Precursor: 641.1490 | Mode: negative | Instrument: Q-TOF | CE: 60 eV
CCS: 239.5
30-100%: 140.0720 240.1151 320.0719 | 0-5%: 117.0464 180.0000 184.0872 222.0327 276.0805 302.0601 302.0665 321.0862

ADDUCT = [2M-H]-
NEUTRAL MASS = 321.0783
FORMULA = C14H15N3O4S
GROUPS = carboxylic acid, sulfonamide, pyridine, pyrrolidine
SMILES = n1cccc2c(S(=O)(=O)N3C4CCC3C(C(=O)O)C4)c[nH]c12
NAME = 7-{1H-pyrrolo[2,3-b]pyridine-3-sulfonyl}-7-azabicyclo[2.2.1]heptane-2-carboxylic acid
